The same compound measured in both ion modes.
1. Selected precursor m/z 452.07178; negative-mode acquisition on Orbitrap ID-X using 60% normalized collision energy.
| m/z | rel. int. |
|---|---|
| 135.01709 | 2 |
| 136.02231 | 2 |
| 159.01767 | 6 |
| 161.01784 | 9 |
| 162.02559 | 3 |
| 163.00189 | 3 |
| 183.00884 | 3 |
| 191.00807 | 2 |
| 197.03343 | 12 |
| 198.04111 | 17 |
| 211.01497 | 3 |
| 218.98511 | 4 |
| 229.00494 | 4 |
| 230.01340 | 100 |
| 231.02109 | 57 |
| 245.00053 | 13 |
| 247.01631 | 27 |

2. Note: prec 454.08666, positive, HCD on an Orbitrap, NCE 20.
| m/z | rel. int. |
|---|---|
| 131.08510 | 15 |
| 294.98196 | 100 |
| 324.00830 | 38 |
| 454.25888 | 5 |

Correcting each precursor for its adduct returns 453.0791 from 452.07178 as [M-H]-; 453.0794 from 454.08666 as [M+H]+.
Formula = C20H18F3N3O2S2
Fragments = from the [M-H]- precursor, 231.02109 C9H6F3N2S-; 229.00494 C9H4F3N2S-; 161.01784 C8H5N2S-
Smiles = Cc1sc(-c2cc(C(F)(F)F)[nH]n2)cc1S(=O)(=O)N1CC=C(c2ccccc2)CC1
